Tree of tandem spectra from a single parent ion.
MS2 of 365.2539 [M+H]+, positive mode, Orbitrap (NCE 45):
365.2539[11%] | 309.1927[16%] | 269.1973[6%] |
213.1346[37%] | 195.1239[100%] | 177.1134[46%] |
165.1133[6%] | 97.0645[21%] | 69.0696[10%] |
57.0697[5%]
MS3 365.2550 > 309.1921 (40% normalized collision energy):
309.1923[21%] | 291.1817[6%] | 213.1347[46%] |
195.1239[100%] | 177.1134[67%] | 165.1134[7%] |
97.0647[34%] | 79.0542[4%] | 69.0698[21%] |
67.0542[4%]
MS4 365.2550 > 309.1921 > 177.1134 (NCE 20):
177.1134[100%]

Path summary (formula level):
C19H33N4O3+ -(C4H8)-> C15H25N4O3+ -(C6H12O3)-> C9H13N4+
FORMULA: C19H32N4O3
SMILES: CC(C)Cn1c(C2CCCO2)nnc1N1CC(C)OC2(CCOCC2)C1
